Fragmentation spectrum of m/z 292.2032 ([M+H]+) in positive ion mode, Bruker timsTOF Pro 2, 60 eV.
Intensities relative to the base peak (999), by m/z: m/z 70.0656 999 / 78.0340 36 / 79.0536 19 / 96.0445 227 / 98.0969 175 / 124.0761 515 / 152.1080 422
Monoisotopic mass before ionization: 291.1947
Identify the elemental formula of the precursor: C16H26N3O2+
Main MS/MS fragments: 152.1080 C9H14NO+, 124.0761 C7H10NO+, 98.0969 C6H12N+, 96.0445 C5H6NO+, 70.0656 C4H8N+
Suggest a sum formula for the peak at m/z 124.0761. C7H10NO+
Mass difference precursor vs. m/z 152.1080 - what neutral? C7H12N2O
Notable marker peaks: 70.0656 = pyrrolinium (proline/pyrrolidine immonium)
From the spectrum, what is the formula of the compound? C16H25N3O2
Index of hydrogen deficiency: 6
Structural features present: amide, tertiary amine, pyridine, pyrrolidine
Can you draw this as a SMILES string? CN(C)CCC1CCCN1C(=O)CCn1ccccc1=O
Title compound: 1-(3-{2-[2-(dimethylamino)ethyl]pyrrolidin-1-yl}-3-oxopropyl)-1,2-dihydropyridin-2-one
